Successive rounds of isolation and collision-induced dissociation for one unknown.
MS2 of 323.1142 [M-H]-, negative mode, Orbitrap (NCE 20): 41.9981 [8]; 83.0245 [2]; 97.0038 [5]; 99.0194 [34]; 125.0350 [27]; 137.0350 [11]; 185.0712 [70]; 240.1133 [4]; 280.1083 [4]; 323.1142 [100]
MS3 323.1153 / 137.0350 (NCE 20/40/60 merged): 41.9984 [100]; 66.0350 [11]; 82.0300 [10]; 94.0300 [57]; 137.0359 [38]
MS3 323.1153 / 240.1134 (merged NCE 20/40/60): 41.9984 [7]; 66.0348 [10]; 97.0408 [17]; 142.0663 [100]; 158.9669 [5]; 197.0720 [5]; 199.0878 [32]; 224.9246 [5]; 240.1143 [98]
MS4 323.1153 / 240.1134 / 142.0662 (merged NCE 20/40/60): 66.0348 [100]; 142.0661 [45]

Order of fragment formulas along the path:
C17H15N4O3-, minus C11H10N2O gives C6H5N2O2-
C17H15N4O3-, minus C3HNO2 gives C14H14N3O-, minus C4H6N2O gives C10H8N-
1. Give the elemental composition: C17H16N4O3
2. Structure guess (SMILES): O=C(c1ccc(-n2cccc2)cc1)N1CC(N2C(=O)CNC2=O)C1
